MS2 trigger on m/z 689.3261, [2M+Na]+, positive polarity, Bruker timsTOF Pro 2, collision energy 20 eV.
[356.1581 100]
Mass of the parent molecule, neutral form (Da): 333.1689
Identify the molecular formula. C17H23N3O4
Main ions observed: 356.1581 C17H23N3NaO4+
